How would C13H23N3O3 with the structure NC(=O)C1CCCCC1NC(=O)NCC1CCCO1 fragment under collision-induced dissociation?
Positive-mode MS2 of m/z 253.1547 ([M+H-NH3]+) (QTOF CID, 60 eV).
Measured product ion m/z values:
{65.039, 4};{66.047, 2};{67.042, 4};{67.054, 3};{77.039, 26};{79.054, 88};{80.050, 5};{81.070, 100};{82.065, 17};{98.097, 3};{108.080, 3};{109.065, 7};{126.090, 4}
